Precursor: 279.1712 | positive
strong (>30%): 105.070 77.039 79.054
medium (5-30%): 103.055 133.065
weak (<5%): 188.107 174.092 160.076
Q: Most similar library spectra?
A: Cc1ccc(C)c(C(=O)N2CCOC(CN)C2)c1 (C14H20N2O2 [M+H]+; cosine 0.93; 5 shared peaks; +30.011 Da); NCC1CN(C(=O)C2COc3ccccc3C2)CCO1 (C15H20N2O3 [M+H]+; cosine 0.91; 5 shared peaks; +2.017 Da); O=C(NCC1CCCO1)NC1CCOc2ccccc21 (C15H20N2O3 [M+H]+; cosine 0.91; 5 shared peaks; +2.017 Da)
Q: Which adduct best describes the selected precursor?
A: [M+H]+
Q: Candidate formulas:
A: C15H22N2O3 (+3.2 ppm), C13H19FN6 (-5.7 ppm), C10H23ClN6O (+6.2 ppm); 14 CHNOPSFCl formulas within 10 ppm
Q: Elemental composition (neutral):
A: C15H22N2O3
Q: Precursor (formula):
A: C15H23N2O3+
Q: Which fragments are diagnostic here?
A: 77.039 = phenyl
Q: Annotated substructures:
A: carboxylic acid; amide; tertiary amine; benzene ring
Q: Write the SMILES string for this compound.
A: Cc1ccc(C)c(C(=O)N(CCN(C)C)CC(=O)O)c1
Q: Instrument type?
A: Bruker timsTOF Pro 2
Q: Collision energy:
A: 60 eV
Q: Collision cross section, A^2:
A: 164.5
